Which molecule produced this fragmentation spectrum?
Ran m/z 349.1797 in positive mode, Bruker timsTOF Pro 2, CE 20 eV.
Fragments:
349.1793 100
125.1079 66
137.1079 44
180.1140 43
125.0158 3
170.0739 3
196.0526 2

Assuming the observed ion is [M+H]+, M is 349.1797 - 1.0073 = 348.1724 Da.
Neutral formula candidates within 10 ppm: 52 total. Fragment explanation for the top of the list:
C18H25ClN4O +2.1 ppm, 100%
C17H25N4O2P +2.6 ppm, 100%
C19H20N6O +7.4 ppm, 100%
No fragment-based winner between C18H25ClN4O and C19H20N6O; C18H25ClN4O is assigned (+2.1 ppm, RDBE 8).
Breaking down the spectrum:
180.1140 C9H14N3O+, loss of C9H12ClN
170.0739 C9H13ClN+, loss of C9H13N3O
137.1079 C8H13N2+, loss of C10H13ClN2O
125.1079 C7H13N2+, loss of C11H13ClN2O
125.0158 C7H6Cl+, loss of C11H20N4O; chlorobenzyl
Fragment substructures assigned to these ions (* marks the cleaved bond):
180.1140 *C(=O)NCc1c(C)nn(CC)c1C
170.0739 *N(CC)Cc1cccc(Cl)c1
137.1079 *Cc1c(C)nn(CC)c1C
125.1079 *c1c(C)nn(CC)c1C
The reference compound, CCN(Cc1cccc(Cl)c1)C(=O)NCc1c(C)nn(CC)c1C, has the formula C18H25ClN4O.
